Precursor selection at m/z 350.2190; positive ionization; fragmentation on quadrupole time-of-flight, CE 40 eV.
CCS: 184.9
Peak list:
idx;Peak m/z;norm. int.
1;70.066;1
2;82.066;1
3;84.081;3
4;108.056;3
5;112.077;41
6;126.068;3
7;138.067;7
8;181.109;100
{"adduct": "[M+H]+", "formula": "C17H27N5O3", "rdbe": "7", "smiles": "O=C(CN1CCOC(Cn2cncn2)C1)N1CCOC2CCCCC21"}
